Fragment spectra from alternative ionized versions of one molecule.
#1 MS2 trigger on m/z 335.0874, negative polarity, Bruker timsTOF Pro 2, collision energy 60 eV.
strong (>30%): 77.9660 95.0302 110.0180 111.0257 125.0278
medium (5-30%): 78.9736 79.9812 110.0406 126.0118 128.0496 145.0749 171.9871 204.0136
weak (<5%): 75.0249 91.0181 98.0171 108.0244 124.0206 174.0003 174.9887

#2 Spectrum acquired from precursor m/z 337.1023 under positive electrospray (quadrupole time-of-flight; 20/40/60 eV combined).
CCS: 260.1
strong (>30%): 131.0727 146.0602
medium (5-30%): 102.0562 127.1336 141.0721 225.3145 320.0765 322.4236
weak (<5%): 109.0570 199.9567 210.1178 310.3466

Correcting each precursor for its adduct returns 336.0947 from 335.0874 as [M-H]-, 336.0950 from 337.1023 as [M+H]+.
Q: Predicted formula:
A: C16H17FN2O3S
Q: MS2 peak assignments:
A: from the [M-H]- precursor, 171.9871 C6H3FNO2S-; 111.0257 C6H4FO-; 110.0180 C6H3FO-; 95.0302 C6H4F-; 77.9660 NO2S-
Q: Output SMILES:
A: COc1cc(F)ccc1S(=O)(=O)NC1Cc2ccccc2C1N
